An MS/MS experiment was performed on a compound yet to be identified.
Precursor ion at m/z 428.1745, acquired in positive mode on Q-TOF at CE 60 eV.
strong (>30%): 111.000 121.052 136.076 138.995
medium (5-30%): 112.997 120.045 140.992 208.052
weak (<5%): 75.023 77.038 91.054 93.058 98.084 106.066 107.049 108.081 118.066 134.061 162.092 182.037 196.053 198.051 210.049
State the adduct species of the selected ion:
[M+H]+
What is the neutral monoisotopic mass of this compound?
427.1663
Identify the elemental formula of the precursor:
C23H27ClN3O3+
Assign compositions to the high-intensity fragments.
208.052 C11H11ClNO+, 138.995 C7H4ClO+, 136.076 C8H10NO+, 120.045 C7H6NO+, 111.000 C6H4Cl+, 93.058 C6H7N+, 75.023 C6H3+
Give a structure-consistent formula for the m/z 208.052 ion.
C11H11ClNO+
The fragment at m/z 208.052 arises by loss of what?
C12H16N2O2
Which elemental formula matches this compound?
C23H26ClN3O3
Putative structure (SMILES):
COc1ccccc1N1CCC(N2CCCN(C(=O)c3ccc(Cl)cc3)CC2)C1=O
Exam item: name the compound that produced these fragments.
3-[4-(4-chlorobenzoyl)-1,4-diazepan-1-yl]-1-(2-methoxyphenyl)pyrrolidin-2-one
